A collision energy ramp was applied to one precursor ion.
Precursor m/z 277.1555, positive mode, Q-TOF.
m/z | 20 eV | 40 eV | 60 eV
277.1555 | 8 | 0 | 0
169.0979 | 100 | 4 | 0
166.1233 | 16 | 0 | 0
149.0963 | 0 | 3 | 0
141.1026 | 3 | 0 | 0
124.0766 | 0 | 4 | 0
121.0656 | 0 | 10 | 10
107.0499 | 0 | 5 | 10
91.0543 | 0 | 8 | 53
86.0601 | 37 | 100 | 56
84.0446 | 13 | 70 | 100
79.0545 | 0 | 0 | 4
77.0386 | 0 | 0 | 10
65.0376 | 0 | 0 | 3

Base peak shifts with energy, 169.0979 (C8H13N2O2+) first, then 84.0446 (C4H6NO+) at the top of the ramp.
- The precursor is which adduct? [M+H]+
- Major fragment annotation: 169.0979 C8H13N2O2+; 166.1233 C10H16NO+; 107.0499 C7H7O+; 91.0543 C7H7+; 86.0601 C4H8NO+; 84.0446 C4H6NO+
- Elemental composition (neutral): C15H20N2O3
- Structure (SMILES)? Cc1ccccc1OCC(C)NC(=O)C1CCC(=O)N1
- Which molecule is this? N-[1-(2-methylphenoxy)propan-2-yl]-5-oxopyrrolidine-2-carboxamide
